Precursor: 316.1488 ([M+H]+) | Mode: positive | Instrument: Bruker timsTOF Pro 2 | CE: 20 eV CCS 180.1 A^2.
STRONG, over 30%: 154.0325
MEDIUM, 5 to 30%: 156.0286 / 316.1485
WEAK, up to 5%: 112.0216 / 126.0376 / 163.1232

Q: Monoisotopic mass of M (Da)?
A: 315.1405
Q: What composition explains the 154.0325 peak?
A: C7H8NOS+
Q: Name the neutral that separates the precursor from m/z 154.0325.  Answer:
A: C10H14N2
Q: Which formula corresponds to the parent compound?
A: C17H21N3OS
Q: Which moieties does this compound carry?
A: amide; aniline nitrogen; benzene ring; piperazine; thiazole
Q: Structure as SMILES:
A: Cc1nc(CCC(=O)N2CCN(c3ccccc3)CC2)cs1
